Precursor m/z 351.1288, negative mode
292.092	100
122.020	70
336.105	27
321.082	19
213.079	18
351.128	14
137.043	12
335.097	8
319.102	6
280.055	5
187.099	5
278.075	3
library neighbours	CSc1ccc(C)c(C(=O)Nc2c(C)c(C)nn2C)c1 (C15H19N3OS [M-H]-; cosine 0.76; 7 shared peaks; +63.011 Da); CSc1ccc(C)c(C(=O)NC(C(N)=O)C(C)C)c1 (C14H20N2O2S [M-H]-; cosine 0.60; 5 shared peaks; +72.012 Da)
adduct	[M-H]-
neutral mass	352.1358
formula	C19H20N4OS
precursor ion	C19H19N4OS-
fragments	336.105 C18H16N4OS-; 321.082 C17H13N4OS-; 213.079 C11H9N4O-; 137.043 C8H9S-; 122.020 C7H6S-
smiles	CSc1ccc(C)c(C(=O)Nc2ccc(-n3nc(C)cc3C)nc2)c1
instrument	Bruker timsTOF Pro 2
collision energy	40 eV
ccs	196.8
